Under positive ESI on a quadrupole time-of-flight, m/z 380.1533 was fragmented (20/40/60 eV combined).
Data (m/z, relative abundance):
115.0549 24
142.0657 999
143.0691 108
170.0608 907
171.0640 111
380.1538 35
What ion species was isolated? [M+H]+
What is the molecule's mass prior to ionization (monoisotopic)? 379.1451
Write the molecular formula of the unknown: C22H22ClN3O
Exercise: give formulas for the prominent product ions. 170.0608 C11H8NO+; 142.0657 C10H8N+
Substructures: amide, aniline nitrogen, benzene ring, pyridine, piperidine, aryl chloride
2D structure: N1(C(=O)Cc2cccc3cccnc23)CCC(Nc2ccccc2Cl)CC1
